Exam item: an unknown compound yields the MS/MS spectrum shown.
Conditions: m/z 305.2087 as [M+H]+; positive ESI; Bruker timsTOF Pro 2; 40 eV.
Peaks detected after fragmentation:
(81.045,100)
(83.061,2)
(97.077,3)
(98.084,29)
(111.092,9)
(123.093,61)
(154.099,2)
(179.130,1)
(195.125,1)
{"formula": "C15H24N6O", "smiles": "Cc1noc(C2CN(Cc3ccnn3C(C)C)CCN2C)n1"}
